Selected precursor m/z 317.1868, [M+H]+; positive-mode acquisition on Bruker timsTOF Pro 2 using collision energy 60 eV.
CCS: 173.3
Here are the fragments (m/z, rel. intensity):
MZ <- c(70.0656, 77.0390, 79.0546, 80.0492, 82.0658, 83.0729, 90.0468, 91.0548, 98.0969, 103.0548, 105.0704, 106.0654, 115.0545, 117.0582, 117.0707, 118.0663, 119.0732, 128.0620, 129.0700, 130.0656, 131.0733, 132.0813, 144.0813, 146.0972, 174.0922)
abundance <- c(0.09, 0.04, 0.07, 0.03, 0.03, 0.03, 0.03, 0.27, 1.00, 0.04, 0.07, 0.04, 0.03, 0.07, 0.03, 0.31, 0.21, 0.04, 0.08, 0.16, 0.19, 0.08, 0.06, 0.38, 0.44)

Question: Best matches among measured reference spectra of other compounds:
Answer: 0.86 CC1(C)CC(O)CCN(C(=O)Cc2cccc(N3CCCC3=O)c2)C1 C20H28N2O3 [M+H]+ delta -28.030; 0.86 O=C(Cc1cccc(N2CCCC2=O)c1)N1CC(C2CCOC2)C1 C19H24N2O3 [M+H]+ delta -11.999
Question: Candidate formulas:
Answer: C10H26ClFN6O2 (+1.7 ppm), C18H24N2O3 (+2.6 ppm), C18H24F4 (-6.0 ppm), C13H24F4N2O2 (+6.7 ppm), C15H28N2O3S (-8.0 ppm); 24 CHNOPSFCl formulas within 10 ppm
Question: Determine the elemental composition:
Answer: C18H24N2O3
Question: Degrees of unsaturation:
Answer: 8
Question: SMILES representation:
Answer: CC1(O)CCCN(C(=O)Cc2cccc(N3CCCC3=O)c2)C1
